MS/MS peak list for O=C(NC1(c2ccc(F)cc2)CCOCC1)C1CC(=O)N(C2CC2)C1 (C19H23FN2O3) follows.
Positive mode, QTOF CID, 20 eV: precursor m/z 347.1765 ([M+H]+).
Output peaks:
[70.066,4] [C4H8N+] [109.046,8] [C7H6F+]
[123.062,3] [C8H8F+] [135.061,4] [C9H8F+]
[140.071,4] [149.078,11] [C10H10F+]
[151.057,4] [C9H8FO+] [161.077,6] [C11H10F+]
[169.098,91] [179.088,100] [C11H12FO+]
Ion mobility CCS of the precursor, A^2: 202.2
